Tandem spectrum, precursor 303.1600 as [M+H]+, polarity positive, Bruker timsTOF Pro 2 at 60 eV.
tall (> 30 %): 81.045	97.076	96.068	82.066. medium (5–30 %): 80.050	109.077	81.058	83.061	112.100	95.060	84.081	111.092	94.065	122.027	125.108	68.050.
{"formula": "C11H22N6O2S", "smiles": "CN(C)C1CN(CCNS(C)(=O)=O)CC1n1ccnn1"}
